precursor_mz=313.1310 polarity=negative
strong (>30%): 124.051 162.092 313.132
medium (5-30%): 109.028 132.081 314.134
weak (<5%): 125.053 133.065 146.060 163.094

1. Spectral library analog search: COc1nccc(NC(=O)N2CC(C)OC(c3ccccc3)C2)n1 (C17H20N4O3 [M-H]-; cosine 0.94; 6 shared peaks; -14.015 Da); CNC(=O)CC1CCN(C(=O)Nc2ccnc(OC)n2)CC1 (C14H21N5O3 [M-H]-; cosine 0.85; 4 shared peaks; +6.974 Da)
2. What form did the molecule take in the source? [M-H]-
3. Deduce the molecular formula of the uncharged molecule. C16H18N4O3
4. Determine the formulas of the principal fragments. 162.092 C10H12NO-; 132.081 C9H10N-; 124.051 C5H6N3O-
5. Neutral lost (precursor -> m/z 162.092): C6H5N3O2
6. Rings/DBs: 10
7. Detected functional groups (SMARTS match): methoxy; urea; benzene ring; morpholine; pyrimidine
8. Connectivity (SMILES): C1(c2ccccc2)CN(C(=O)Nc2cc(OC)ncn2)CCO1
9. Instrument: Bruker timsTOF Pro 2
10. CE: 20 eV
11. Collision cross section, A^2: 261.2
